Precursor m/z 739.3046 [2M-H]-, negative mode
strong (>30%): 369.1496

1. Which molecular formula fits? C17H26N2O5S
2. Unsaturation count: 6
3. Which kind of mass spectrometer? Bruker timsTOF Pro 2
4. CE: 20 eV
5. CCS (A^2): 260.4
